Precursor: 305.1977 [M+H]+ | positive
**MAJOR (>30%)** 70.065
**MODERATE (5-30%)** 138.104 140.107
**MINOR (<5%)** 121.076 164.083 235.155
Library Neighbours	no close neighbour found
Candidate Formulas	C16H24N4O2 (+1.6 ppm), C13H25FN4O3 (-2.1 ppm), C16H32OS2 (+3.2 ppm); 12 CHNOPSFCl formulas within 10 ppm
Formula	C16H24N4O2
Fragments	140.107 C8H14NO+; 138.104 C7H12N3+; 70.065 C4H8N+
Smiles	C1CCN(C(=O)C(C)C)C1C(=O)Nc1cnn2c1CCCC2
Instrument	Bruker timsTOF Pro 2
Collision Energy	40 eV
Ccs	177.0
